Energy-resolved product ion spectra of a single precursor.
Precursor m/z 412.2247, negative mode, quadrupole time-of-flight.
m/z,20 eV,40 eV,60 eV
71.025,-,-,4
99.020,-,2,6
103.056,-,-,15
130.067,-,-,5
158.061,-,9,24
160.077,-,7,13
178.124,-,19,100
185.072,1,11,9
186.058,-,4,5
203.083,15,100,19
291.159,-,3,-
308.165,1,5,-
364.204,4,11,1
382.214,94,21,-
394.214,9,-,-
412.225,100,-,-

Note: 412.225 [C23H30N3O4-] is the top peak at low CE, replaced by 178.124 [C11H16NO-] once the energy is high.
adduct	[M-H]-
fragments	382.214 C22H28N3O3-; 364.204 C22H26N3O2-; 203.083 C11H11N2O2-; 185.072 C11H9N2O-; 178.124 C11H16NO-; 160.077 C10H10NO-; 158.061 C10H8NO-; 103.056 C8H7-
formula	C23H31N3O4
smiles	NC(=O)C(CO)NC(=O)C(Cc1ccccc1)NC(=O)C12CC3CC(CC(C3)C1)C2
